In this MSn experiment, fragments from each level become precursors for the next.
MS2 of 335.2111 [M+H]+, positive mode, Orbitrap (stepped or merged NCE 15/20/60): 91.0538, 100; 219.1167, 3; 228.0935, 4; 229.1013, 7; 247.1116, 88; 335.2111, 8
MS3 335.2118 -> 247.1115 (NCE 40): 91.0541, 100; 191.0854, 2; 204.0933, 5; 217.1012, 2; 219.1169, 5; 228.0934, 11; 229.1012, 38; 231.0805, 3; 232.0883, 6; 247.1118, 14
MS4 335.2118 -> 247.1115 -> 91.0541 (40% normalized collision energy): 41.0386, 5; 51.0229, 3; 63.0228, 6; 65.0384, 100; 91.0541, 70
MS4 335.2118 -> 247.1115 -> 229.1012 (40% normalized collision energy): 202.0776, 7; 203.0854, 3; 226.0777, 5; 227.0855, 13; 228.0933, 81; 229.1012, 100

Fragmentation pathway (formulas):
C22H27N2O+ -(C4H12N2)-> C18H15O+ -(C11H8O)-> C7H7+
C22H27N2O+ -(C4H12N2)-> C18H15O+ -(H2O)-> C18H13+
formula: C22H26N2O
smiles: CN(C)CCNCc1c(OCc2ccccc2)ccc2ccccc12
